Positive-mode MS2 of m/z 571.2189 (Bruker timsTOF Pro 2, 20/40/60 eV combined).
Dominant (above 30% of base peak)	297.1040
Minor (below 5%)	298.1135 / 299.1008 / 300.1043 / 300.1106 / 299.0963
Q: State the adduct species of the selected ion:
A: [2M+Na]+
Q: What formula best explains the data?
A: C15H18N2OS
Q: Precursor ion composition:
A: C30H36N4NaO2S2+
Q: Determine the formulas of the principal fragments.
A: 297.1040 C15H18N2NaOS+
